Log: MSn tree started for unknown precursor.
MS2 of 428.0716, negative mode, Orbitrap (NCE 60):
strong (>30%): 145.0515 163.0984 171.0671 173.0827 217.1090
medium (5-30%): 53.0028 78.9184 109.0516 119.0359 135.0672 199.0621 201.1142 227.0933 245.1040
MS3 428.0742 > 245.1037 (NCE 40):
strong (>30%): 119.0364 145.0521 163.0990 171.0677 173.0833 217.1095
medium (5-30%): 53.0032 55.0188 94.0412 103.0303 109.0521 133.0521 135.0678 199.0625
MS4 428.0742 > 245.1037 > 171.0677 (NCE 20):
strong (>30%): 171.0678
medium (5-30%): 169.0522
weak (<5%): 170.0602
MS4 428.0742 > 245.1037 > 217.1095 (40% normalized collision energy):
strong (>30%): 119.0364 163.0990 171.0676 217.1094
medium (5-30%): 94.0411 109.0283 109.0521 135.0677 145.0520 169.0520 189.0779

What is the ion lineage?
C19H19BrN5O2- -(C7H6BrN)-> C12H13N4O2- -(C3H6O2)-> C9H7N4-
C19H19BrN5O2- -(C7H6BrN)-> C12H13N4O2- -(CO)-> C11H13N4O-
Adduct	[M-H]-
Formula	C19H20BrN5O2
Smiles	O=C(Nc1cncnc1N1CCCC1)C1CC(=O)N(c2cccc(Br)c2)C1
